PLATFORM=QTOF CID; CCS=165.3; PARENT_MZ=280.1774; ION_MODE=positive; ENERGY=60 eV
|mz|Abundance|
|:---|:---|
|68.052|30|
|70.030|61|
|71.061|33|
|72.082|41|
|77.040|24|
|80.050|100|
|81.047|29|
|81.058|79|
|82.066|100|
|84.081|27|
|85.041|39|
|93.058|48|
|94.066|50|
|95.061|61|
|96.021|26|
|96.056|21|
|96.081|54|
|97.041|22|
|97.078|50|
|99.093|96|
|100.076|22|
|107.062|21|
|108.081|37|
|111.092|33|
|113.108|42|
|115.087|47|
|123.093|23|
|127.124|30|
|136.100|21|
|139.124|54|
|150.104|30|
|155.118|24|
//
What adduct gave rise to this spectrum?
[M+H]+
Which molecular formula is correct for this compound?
C13H21N5O2
Inferred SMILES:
C(=O)(c1cnnn1CC)N1CCN(CC)C(=O)C1CC
